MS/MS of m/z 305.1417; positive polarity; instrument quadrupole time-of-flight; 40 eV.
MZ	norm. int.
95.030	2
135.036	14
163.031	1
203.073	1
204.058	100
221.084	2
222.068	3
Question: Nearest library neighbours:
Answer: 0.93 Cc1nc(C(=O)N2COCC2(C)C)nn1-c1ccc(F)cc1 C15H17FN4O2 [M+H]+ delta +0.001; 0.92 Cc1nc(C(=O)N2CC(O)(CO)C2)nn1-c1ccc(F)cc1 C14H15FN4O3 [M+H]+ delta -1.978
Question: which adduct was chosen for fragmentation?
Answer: [M+H]+
Question: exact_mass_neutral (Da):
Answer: 304.1336
Question: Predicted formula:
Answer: C15H17FN4O2
Question: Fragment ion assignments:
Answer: 204.058 C10H7FN3O+
Question: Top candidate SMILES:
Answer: c1cc(F)ccc1-n1nc(C(=O)NC2CCOCC2)nc1C
